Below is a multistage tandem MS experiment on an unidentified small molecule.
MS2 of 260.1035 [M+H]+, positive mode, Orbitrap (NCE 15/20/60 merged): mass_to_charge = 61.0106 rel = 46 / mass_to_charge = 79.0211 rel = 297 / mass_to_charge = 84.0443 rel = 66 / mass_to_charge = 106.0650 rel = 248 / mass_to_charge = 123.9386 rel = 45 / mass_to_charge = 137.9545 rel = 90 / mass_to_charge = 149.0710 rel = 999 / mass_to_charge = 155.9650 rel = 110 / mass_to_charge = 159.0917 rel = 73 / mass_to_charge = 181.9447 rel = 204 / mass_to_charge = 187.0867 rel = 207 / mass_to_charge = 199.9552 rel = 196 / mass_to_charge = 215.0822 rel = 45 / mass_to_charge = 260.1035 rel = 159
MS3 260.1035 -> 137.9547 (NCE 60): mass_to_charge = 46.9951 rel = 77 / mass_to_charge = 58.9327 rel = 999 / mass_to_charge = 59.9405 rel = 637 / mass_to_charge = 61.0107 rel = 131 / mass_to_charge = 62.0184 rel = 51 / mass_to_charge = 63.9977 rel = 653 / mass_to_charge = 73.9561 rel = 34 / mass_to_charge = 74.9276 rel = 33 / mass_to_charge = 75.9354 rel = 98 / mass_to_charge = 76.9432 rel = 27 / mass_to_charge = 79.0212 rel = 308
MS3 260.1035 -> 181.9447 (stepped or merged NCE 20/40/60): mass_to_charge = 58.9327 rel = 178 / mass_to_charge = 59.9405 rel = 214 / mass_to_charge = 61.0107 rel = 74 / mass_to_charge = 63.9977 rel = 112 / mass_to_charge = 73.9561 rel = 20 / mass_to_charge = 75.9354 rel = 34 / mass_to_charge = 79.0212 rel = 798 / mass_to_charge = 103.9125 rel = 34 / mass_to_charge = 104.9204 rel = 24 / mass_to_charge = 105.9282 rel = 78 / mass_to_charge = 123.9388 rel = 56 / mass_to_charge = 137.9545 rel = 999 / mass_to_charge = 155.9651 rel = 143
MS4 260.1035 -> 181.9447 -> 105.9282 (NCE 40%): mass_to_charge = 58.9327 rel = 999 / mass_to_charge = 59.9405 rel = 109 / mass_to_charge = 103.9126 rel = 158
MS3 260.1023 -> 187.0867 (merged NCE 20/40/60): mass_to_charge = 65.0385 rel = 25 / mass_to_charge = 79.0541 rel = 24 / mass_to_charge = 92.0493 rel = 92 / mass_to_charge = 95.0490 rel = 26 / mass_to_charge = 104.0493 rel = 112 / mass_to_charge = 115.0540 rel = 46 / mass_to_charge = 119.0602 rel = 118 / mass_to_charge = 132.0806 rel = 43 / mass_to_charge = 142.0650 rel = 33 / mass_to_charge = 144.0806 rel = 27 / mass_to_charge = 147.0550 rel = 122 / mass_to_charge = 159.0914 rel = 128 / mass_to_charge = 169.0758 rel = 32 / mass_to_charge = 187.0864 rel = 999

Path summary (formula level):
C13H14N3O3+ -(C2H3NO2)-> C11H11N2O+
Formula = C13H13N3O3
Smiles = Nc1cccc2c1CN(C1CCC(=O)NC1=O)C2=O
Name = Lenalidomide
